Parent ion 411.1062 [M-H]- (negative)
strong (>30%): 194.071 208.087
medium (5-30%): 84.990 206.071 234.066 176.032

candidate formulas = C17H20F4O7 (-2.5 ppm), C13H22ClF5N4OS (+2.9 ppm), C21H15F3N4O2 (-3.0 ppm), C15H29Cl2F2O4P (-3.4 ppm), C17H21ClN4O6 (-3.6 ppm); 109 CHNOPSFCl formulas within 5 ppm
formula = C21H15F3N4O2
fragments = 234.066 C14H8N3O-; 208.087 C13H10N3-; 206.071 C13H8N3-; 194.071 C12H8N3-; 84.990 CF3O-
smiles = O=C(Cn1c(-c2ccccn2)nc2ccccc21)Nc1ccc(OC(F)(F)F)cc1
instrument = Orbitrap ID-X
collision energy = NCE 45%
